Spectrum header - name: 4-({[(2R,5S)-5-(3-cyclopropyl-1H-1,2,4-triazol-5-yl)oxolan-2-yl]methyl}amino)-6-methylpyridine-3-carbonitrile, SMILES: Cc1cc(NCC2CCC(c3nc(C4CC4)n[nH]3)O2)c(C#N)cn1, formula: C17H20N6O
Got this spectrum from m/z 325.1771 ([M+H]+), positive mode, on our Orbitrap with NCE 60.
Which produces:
68.0492[47] "C4H6N+"
80.0491[27] "C5H6N+"
81.0444[28]
92.0491[18] "C6H6N+"
110.0710[18] "C5H8N3+"
119.0601[19] "C7H7N2+"
134.0709[100] "C7H8N3+"
146.0710[80] "C8H8N3+"
147.0787[25] "C8H9N3+"
148.0866[68] "C8H10N3+"
150.1023[36] "C8H12N3+"
157.0631[19] "C9H7N3+"
160.0866[20] "C9H10N3+"
172.0867[85] "C10H10N3+"
174.1024[38] "C10H12N3+"
184.0868[27] "C11H10N3+"
